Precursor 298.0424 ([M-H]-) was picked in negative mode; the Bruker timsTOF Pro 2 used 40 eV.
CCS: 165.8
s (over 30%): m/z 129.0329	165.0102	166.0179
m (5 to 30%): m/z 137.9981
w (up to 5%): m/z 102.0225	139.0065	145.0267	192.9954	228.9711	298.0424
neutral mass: 299.0495
precursor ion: C12H13ClN3O2S-
formula: C12H14ClN3O2S
smiles: C=CCCCS(=O)(=O)Nc1ccc2[nH]ncc2c1Cl
